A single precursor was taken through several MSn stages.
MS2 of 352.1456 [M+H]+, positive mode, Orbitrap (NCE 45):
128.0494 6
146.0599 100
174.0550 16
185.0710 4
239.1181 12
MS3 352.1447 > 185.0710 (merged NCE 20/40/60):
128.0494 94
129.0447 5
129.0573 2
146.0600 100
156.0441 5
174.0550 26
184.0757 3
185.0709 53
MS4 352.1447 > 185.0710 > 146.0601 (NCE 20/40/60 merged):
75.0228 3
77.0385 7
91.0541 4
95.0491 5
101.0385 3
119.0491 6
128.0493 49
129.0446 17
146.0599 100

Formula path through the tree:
C20H19FN3O2+ -(C9H10FNO)-> C11H9N2O+ -(C2HN)-> C9H8NO+
Formula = C20H18FN3O2
Smiles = O=C(c1ccc2ccccc2n1)N1CCC(COc2ccc(F)cn2)C1
